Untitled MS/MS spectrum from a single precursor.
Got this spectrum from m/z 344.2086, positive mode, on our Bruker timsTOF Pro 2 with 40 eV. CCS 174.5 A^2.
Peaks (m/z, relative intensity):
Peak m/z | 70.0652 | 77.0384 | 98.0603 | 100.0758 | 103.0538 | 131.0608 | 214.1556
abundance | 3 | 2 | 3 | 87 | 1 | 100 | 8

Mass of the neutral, [M+H]+ basis: 344.2086 - 1.0073 = 343.2013 Da
My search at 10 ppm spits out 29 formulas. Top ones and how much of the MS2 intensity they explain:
C18H25N5O2 +1.5 ppm, 100%
C16H24F3N5 +8.6 ppm, 96%
C13H23F2N9 -9.1 ppm, 96%
The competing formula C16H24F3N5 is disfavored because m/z 214.1556, explained by C18H25N5O2 as C10H20N3O2+, is not a subformula ion of it.
Most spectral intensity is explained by C18H25N5O2; it sits at +1.5 ppm with RDBE 9.
Product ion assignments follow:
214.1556 C10H20N3O2+, loss of C8H6N2
131.0608 C8H7N2+, loss of C10H19N3O2
100.0758 C5H10NO+, loss of C13H16N4O; methylene-morpholinium
98.0603 C5H8NO+, loss of C13H18N4O
Formula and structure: C18H25N5O2; N1(Cc2cccc3cn[nH]c23)CCN(C(=O)CN2CCOCC2)CC1
